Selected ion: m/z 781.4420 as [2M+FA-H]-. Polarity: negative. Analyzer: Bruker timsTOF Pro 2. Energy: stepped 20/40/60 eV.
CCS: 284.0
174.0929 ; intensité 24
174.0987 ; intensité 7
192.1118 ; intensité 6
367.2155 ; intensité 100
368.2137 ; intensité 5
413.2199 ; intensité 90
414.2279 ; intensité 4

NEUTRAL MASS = 368.2212
FORMULA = C21H28N4O2
PRECURSOR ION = C43H57N8O6-
FRAGMENTS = 367.2155 C21H27N4O2-, 174.0929 C11H12NO-
GROUPS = amide; urea; benzene ring; piperidine
SMILES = n1(C2CCN(C(=O)NC(C)c3ccc(NC(=O)CC)cc3)CC2)cccc1
